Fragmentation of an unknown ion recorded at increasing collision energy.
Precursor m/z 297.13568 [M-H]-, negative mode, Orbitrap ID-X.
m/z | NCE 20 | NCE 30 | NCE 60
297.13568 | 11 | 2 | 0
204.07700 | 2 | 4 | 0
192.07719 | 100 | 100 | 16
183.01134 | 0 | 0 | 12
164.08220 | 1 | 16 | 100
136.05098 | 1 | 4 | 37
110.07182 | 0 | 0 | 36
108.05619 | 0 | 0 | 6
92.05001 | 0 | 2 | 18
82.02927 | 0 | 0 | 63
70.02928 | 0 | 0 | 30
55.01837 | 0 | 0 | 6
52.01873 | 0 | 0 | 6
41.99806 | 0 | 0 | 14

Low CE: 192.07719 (C9H10N3O2-) most intense. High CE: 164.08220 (C8H10N3O-) most intense.
{"fragments": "192.07719 C9H10N3O2-; 164.08220 C8H10N3O-; 136.05098 C6H6N3O-; 110.07182 C5H8N3-; 92.05001 C6H6N-; 82.02927 C4H4NO-; 70.02928 C3H4NO-; 41.99806 CNO-", "formula": "C16H18N4O2", "smiles": "Cc1n[nH]c(C)c1NC(=O)C1CC(=O)N(c2ccccc2)C1", "name": "N-(3,5-dimethyl-1H-pyrazol-4-yl)-5-oxo-1-phenylpyrrolidine-3-carboxamide"}
